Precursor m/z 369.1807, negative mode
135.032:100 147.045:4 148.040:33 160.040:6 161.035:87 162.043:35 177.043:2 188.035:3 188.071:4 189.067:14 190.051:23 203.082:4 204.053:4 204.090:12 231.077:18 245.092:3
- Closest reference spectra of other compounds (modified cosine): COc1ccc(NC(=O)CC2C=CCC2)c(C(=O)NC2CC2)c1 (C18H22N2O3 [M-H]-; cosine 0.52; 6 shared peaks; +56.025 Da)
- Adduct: [M-H]-
- What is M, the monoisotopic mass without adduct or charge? 370.1893
- what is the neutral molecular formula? C21H26N2O4
- Which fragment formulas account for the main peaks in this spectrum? 231.077 C12H11N2O3-, 204.090 C11H12N2O2-, 190.051 C10H8NO3-, 189.067 C10H9N2O2-, 162.043 C8H6N2O2-, 161.035 C8H5N2O2-, 148.040 C8H6NO2-, 135.032 C7H5NO2-
- Likely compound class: Benzoxazinones
- Proposed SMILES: Cc1ccccc1CC(C)(C)NCC(O)c1ccc(O)c2c1OCC(=O)N2
- MS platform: Orbitrap ID-X
- CE: NCE 60
